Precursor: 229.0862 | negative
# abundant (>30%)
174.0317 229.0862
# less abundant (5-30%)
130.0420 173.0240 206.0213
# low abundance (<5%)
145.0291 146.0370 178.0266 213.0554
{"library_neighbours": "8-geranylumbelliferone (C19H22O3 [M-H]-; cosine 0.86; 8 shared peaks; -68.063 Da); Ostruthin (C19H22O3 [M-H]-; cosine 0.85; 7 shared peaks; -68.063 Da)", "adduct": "[M-H]-", "candidate_formulas": "C12H16F2S (-2.6 ppm), C14H14O3 (-3.6 ppm), C5H16FN4O3P (-4.0 ppm), C6H16ClFN4O2 (-4.8 ppm); 8 CHNOPSFCl formulas within 5 ppm", "formula": "C14H14O3", "np_class": "Shikimates and Phenylpropanoids / Coumarins", "name": "Demethylsuberosin", "smiles": "c1c(CC=C(C)C)c(O)cc2oc(=O)ccc12", "reported_from": "Angelica gigas, Brosimum rubescens, Citrus sulcata, Citrus medica, among others", "instrument": "Orbitrap ID-X", "collision_energy": "NCE 20/45/60 merged"}
